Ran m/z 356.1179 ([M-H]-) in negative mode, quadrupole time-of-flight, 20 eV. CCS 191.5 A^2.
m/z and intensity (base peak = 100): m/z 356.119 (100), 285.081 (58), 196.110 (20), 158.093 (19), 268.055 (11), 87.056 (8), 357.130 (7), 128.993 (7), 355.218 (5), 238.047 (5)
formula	C16H21ClFN3O3
smiles	CCNC(=O)NC(=O)C(C)NC1CCOC1c1ccc(Cl)c(F)c1
